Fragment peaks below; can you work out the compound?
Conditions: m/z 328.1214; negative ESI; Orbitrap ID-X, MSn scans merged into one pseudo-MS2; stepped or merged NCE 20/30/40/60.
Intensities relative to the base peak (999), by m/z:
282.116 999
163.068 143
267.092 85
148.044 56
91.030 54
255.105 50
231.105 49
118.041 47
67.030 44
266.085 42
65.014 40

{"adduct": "[M+HCOO]-", "formula": "C15H14FN5", "name": "N-(3-ethyl-4-fluorophenyl)-6-(1H-imidazol-1-yl)pyrimidin-4-amine", "smiles": "c1cncn1-c1cc(Nc2ccc(F)c(CC)c2)ncn1"}
